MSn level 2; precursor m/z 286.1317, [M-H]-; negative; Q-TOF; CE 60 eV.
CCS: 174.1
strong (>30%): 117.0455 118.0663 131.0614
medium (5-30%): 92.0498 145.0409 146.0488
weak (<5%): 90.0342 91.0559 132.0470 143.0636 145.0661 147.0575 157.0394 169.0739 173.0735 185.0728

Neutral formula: C14H17N5O2. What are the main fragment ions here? 118.0663 C8H8N-; 92.0498 C6H6N-; 91.0559 C7H7-; 90.0342 C6H4N-. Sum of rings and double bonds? 9. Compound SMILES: CC1CCC(C(=O)Nc2cccc(Cc3nn[nH]n3)c2)O1.
